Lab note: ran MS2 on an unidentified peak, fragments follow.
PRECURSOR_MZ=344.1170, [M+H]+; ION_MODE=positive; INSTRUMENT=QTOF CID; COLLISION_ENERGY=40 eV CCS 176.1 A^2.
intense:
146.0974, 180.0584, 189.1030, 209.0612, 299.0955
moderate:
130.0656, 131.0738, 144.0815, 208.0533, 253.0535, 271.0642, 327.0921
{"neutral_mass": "343.1088", "neutral_losses": "CH3NO (formamide (or NH3 + CO)) to 299.0955", "formula": "C18H18ClN3O2", "smiles": "NC(=O)c1cccc(NC2CCCN(c3ccccc3Cl)C2=O)c1"}
